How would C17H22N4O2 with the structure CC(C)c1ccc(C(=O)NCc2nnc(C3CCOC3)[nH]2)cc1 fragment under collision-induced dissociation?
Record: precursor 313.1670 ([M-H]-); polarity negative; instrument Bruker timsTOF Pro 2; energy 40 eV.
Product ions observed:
strong (>30%): 162.0927 [C10H12NO-]
medium (5-30%): 108.0567 [C5H6N3-] 138.0673 [C6H8N3O-] 168.0783 313.1657 [C17H21N4O2-]
Collision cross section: 191.5
